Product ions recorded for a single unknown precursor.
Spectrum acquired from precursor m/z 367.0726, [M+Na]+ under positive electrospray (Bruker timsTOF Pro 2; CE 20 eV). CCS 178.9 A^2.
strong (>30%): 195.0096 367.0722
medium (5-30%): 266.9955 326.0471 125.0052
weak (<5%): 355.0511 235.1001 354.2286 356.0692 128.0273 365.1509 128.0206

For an [M+Na]+ ion, the uncharged species has mass 367.0726 - 22.9892 = 344.0834 Da.
Formula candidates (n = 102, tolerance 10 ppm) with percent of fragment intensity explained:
C15H10F2N6O2 +0.1 ppm, 88%
C17H16N2O4S +0.9 ppm, 91%
C10H16N8O2S2 -1.1 ppm, 87%
C18H12N6S -3.0 ppm, 87%
The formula C17H16N2O4S best accounts for the observed fragments, at +0.9 ppm and RDBE 11.
Explaining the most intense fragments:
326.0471 C17H12NO4S+, loss of H4NNa
195.0096 C7H8NaO3S+, loss of C10H8N2O
125.0052 C6H5OS+, loss of C11H11N2NaO3
Annotation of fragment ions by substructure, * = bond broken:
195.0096 *S(=O)(=O)c1ccccc1OC
Conclusion: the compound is COc1ccccc1S(=O)(=O)Nc1c(C)noc1-c1ccccc1, formula C17H16N2O4S.
